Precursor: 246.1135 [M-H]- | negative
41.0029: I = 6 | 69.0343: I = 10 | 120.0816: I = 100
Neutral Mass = 247.1208
Formula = C14H17NO3
Fragments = 120.0816 C8H10N-, 69.0343 C4H5O-, 41.0029 C2HO-
Smiles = Cc1ccc(N2CC(C(=O)O)CCC2=O)cc1C
Instrument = Orbitrap ID-X
Collision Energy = NCE 60
